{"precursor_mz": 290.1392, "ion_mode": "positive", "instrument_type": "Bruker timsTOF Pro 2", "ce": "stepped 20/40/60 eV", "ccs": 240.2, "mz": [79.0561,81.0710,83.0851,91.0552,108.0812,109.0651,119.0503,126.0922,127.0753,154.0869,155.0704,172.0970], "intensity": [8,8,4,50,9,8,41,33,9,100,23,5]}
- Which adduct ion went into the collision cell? [M+H]+
- Anyone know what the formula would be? C16H19NO4
- Enter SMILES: O=C(O)C1CCCCC1C(=O)NC1COc2ccccc21
